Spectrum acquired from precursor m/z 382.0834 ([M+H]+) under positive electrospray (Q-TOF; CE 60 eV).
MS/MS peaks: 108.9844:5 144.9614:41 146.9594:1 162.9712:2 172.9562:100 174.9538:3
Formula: C16H17Cl2N5O2
Smiles: Cn1cnnc1CNC(=O)C1CCCN1C(=O)c1ccc(Cl)c(Cl)c1
Name: 1-(3,4-dichlorobenzoyl)-N-[(4-methyl-4H-1,2,4-triazol-3-yl)methyl]pyrrolidine-2-carboxamide
